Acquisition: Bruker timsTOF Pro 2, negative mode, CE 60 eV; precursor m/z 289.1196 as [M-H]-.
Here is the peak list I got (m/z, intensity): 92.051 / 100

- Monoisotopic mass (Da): 290.1267
- Molecular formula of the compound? C15H18N2O4
- Peak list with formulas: 92.051 C6H6N-
- SMILES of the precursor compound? O=C(CN1CCCCCC1=O)Nc1ccc(C(=O)O)cc1
- What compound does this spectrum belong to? 4-[2-(2-oxoazepan-1-yl)acetamido]benzoic acid
